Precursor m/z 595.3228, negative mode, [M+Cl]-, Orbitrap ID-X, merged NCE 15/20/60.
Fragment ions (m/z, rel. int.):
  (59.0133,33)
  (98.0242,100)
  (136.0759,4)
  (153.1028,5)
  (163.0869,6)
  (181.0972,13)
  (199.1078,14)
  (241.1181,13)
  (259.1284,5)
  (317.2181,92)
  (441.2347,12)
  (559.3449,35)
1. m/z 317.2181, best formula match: C14H29N4O4-
2. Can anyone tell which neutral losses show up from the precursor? ClH (hydrogen chloride) to 559.3449
3. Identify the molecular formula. C25H48N6O8
4. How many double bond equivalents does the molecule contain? 5
5. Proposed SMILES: CC(=O)N(O)CCCCCNC(=O)CCC(=O)N(O)CCCCCNC(=O)CCC(=O)N(O)CCCCCN
6. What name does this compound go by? deferoxamine
7. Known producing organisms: Streptomyces coelicolor, Streptomyces albidoflavus, Streptomyces pilosus, Streptomyces venezuelae and others
